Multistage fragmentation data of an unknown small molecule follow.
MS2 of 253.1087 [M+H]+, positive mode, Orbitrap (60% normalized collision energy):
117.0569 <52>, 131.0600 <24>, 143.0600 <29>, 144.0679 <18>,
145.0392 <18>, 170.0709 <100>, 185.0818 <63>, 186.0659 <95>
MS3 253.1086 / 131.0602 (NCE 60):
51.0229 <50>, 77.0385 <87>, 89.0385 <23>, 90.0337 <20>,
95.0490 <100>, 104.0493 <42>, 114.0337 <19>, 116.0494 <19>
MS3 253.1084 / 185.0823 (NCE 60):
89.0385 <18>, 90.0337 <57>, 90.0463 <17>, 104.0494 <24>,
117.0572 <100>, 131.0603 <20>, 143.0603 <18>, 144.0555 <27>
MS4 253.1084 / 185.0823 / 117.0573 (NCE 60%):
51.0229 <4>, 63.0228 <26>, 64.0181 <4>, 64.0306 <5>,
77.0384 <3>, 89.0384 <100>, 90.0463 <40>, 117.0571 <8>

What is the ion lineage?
C14H13N4O+, minus C6H6N2O gives C8H7N2+
C14H13N4O+, minus C4H4O gives C10H9N4+
formula	C14H12N4O
smiles	n1oc(C2CC2)nc1-c1cccc(-n2ccnc2)c1
